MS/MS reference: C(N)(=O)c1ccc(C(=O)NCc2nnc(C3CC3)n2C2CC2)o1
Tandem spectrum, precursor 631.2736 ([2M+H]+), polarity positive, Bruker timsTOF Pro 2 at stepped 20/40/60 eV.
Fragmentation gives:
Moderate (5 to 30%): 162.103 | Major (over 30%): 316.141
